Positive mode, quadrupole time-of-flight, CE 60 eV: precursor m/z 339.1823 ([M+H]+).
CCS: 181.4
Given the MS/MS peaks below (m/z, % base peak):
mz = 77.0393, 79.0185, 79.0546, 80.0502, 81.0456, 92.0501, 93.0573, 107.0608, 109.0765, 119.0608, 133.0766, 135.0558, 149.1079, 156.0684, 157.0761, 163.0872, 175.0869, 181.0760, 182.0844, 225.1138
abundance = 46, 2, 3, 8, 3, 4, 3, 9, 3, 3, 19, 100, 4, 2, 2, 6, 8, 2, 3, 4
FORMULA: C19H22N4O2
SMILES: CCn1nc(C2CC2)cc1C(=O)N1c2ccccc2NC(=O)C1(C)C
